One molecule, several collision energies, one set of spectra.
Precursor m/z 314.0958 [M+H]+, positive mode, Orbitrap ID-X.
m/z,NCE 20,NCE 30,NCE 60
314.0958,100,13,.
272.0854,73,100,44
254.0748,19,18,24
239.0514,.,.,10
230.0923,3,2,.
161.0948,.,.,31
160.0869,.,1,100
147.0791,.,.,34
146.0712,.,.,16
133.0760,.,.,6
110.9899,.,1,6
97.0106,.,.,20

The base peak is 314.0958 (C16H16N3O2S+) when the collision energy is low and 160.0869 (C9H10N3+) when it is high.
Q: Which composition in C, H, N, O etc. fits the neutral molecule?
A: C16H15N3O2S
Q: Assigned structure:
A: Cn1c(=NC(C)=O)n(CC(=O)c2cccs2)c2ccccc21
